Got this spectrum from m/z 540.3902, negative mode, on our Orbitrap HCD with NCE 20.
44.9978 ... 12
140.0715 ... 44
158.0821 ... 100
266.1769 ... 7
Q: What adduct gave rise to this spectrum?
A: [M+HCOO]-
Q: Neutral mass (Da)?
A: 495.3924
Q: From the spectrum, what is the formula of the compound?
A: C29H53NO5
Q: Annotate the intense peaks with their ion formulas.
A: 158.0821 C7H12NO3-, 140.0715 C7H10NO2-, 44.9978 CHO2-
Q: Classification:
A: Carboxylic acids and derivatives / Amino acids, peptides, and analogues
Q: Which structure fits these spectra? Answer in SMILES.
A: CCCCCCCCCCCC(CC1OC(=O)C1CCCCCC)OC(=O)C(CC(C)C)NC=O
Q: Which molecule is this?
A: orlistat
